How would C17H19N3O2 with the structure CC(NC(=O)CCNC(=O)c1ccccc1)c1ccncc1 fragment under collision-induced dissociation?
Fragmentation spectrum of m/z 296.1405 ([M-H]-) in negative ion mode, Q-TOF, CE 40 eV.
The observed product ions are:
78.036 90
84.047 39
92.051 23
96.046 6
120.046 73
122.061 5
148.063 100
160.064 8
163.087 7
175.085 8
Ion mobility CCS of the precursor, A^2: 173.1
